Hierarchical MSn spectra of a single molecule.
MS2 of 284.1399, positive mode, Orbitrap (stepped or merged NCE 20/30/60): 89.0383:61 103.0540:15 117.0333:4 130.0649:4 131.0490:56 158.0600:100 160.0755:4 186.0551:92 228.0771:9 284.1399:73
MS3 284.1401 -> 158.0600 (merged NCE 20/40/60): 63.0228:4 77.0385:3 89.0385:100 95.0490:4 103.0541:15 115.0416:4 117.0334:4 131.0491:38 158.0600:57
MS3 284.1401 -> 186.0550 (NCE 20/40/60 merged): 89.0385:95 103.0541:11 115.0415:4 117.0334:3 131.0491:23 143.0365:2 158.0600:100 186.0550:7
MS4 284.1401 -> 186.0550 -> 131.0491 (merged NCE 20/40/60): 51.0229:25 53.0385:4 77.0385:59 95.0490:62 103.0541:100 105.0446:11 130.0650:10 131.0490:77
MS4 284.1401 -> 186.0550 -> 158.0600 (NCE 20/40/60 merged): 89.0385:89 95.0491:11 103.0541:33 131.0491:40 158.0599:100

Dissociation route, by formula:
C16H18N3O2+ -(C6H10N2O)-> C10H8NO+
Precursor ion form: [M+H]+
State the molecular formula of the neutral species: C16H17N3O2
Elucidated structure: CC(C)Cc1noc(-c2cc3ccccc3c(=O)n2C)n1
